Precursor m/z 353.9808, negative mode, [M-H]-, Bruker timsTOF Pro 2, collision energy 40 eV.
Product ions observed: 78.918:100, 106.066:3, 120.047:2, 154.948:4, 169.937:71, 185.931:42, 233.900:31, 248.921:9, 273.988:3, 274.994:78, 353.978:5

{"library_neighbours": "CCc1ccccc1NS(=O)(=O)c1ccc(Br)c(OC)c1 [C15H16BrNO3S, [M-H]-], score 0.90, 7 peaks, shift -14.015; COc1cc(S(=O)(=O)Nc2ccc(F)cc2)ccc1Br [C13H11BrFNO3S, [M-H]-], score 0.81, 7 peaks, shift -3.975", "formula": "C14H14BrNO3S", "smiles": "COc1cc(S(=O)(=O)Nc2ccccc2C)ccc1Br"}
